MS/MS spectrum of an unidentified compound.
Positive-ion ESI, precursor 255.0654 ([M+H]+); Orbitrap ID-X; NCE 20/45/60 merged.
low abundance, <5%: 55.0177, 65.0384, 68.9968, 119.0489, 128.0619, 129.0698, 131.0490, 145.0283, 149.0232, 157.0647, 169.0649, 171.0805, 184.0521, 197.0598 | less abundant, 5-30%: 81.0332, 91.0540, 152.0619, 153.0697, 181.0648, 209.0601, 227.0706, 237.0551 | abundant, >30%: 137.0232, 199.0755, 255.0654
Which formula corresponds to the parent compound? C15H10O4. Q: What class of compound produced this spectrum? Phenylpropanoids and polyketides > Aurone flavonoids. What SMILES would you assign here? c1cc(O)ccc1C=C1Oc2cc(O)ccc2C1=O. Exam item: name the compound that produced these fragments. Hispidol. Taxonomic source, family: Fabaceae.
